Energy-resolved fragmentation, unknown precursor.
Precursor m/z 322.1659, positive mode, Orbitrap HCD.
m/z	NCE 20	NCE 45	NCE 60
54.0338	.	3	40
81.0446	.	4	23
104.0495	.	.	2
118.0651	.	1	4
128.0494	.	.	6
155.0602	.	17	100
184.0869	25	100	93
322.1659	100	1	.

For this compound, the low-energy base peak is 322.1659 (C18H20N5O+) and the high-energy base peak is 155.0602 (C10H7N2+).
Adduct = [M+H]+
Fragments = 184.0869 C11H10N3+, 155.0602 C10H7N2+, 81.0446 C4H5N2+, 54.0338 C3H4N+
Formula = C18H19N5O
Smiles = COC1(c2ccnn2C)CN(c2ccnc(-c3ccccc3)n2)C1
